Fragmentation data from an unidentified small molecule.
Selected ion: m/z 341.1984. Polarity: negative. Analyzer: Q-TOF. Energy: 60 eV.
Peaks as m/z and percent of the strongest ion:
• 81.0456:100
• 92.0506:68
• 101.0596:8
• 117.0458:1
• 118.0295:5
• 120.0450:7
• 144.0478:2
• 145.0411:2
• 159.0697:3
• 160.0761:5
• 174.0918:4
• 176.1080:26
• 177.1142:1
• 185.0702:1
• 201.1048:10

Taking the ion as [M-H]-, the neutral mass is 341.1984 + 1.0073 = 342.2057 Da.
Mass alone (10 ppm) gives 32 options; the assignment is C19H26N4O2, error +0.3 ppm, RDBE 9.
How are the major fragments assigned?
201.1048 C12H13N2O-, loss of C7H12N2O
176.1080 C11H14NO-, loss of C8H11N3O
174.0918 C11H12NO-, loss of C8H13N3O
160.0761 C10H10NO-, loss of C9H15N3O
120.0450 C7H6NO-, loss of C12H19N3O
118.0295 C7H4NO-, loss of C12H21N3O
92.0506 C6H6N-, loss of C13H19N3O2
81.0456 C4H5N2-, loss of C15H20N2O2
Interpreted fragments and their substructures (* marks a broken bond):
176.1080 *c1ccccc1NC(=O)C(C)(C)C
174.0918 *c1ccccc1NC(=O)C(C)(C)C
92.0506 *Nc1ccccc1*
81.0456 *n1ccnc1C
The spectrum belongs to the C19H26N4O2 compound Cc1nccn1CCCNC(=O)c1ccccc1NC(=O)C(C)(C)C.
